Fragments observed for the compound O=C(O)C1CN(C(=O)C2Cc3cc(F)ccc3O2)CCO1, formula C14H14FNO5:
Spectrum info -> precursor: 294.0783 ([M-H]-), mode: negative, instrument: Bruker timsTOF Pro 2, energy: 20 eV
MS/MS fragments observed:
+++ >30%:
206.0624 [C11H9FNO2-] 250.0884 [C13H13FNO3-] 294.0783 [C14H13FNO5-]
++ 5-30%:
130.0504 [C5H8NO3-]
+ <5%:
163.0203 [C9H4FO2-] 176.0521 [C10H7FNO-] 224.0720 [C14H10NO2-]
Ion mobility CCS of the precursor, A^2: 236.9
